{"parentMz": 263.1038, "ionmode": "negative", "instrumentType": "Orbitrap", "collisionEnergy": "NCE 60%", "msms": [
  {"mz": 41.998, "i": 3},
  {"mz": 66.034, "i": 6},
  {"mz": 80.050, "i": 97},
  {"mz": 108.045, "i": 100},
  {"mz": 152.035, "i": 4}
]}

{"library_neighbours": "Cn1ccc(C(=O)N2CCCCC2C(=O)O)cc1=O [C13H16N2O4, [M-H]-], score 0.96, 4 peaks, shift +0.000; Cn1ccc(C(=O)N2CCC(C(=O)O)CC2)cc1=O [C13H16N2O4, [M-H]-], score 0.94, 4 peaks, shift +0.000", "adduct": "[M-H]-", "formula": "C13H16N2O4", "smiles": "c1(=O)cc(C(=O)N2CCCC(C(=O)O)C2)ccn1C"}
